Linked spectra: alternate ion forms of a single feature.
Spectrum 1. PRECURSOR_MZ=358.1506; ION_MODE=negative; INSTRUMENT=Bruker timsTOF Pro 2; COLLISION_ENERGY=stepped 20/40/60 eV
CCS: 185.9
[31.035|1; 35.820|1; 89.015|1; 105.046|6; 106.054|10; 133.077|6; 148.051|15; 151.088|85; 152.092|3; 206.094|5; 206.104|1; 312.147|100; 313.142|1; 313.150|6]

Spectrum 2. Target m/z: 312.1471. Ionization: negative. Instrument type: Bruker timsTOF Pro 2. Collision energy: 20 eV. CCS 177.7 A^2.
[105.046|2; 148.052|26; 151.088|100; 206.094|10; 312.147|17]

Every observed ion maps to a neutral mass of 313.1524 from 358.1506 as [M+HCOO]-, 313.1544 from 312.1471 as [M-H]-.
formula: C16H19N5O2
fragments: from the [M+HCOO]- precursor, 312.147 C16H18N5O2-, 151.088 C8H11N2O-, 148.051 C7H6N3O-, 106.054 C6H6N2-, 105.046 C6H5N2-
smiles: C1CCC(CNC(=O)c2ccc(C#N)n2C)C(c2cn[nH]c2)O1
name: 5-cyano-1-methyl-N-{[(2R,3S)-2-(1H-pyrazol-4-yl)oxan-3-yl]methyl}-1H-pyrrole-2-carboxamide
